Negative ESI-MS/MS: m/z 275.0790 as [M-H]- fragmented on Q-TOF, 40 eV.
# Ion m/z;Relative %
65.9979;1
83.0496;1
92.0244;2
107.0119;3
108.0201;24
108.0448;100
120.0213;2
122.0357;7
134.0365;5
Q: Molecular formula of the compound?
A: C12H12N4O4
Q: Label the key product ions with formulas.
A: 122.0357 C5H4N3O-, 108.0448 C6H6NO-, 108.0201 C4H2N3O-
Q: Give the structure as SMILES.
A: O=C(O)Cn1cc(NC(=O)c2cc(C3CC3)on2)cn1
Q: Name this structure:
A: 2-[4-(5-cyclopropyl-1,2-oxazole-3-amido)-1H-pyrazol-1-yl]acetic acid
